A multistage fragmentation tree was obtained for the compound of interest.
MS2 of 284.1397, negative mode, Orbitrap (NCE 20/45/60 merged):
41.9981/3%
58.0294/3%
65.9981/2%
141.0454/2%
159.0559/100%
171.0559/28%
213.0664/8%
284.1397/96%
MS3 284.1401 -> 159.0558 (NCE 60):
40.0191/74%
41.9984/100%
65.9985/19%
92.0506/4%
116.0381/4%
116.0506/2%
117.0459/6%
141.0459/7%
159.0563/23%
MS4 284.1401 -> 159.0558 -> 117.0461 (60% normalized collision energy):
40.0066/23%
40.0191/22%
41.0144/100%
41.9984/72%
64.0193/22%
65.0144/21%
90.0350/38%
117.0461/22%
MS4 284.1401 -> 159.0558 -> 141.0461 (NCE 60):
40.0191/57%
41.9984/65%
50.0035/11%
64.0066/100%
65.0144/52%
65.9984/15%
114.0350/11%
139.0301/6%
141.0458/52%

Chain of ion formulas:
C16H18N3O2- -(C7H11NO)-> C9H7N2O- -(C2H2O)-> C7H5N2-
C16H18N3O2- -(C7H11NO)-> C9H7N2O- -(H2O)-> C9H5N2-
1. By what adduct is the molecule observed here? [M-H]-
2. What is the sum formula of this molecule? C16H19N3O2
3. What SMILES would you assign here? C1(NC(=O)CCCc2nc3ccccc3c(=O)[nH]2)CC1C
